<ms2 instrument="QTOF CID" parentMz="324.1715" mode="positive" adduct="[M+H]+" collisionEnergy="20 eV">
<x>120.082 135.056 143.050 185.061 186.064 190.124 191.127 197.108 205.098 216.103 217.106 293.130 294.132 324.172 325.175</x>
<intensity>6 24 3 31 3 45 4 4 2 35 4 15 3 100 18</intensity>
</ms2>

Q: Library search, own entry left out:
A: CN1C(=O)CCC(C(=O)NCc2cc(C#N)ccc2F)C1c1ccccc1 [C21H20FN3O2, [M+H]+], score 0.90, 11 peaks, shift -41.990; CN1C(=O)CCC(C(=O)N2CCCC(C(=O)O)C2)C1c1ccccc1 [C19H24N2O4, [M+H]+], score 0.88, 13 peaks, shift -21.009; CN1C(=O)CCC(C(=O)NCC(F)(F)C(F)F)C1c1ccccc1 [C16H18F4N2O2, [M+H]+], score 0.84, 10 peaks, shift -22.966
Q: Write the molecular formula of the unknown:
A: C19H21N3O2
Q: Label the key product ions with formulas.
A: 216.103 C13H14NO2+, 190.124 C12H16NO+, 185.061 C12H9O2+
Q: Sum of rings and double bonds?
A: 11
Q: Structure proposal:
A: CN1C(=O)CCC(C(=O)NCc2cccnc2)C1c1ccccc1
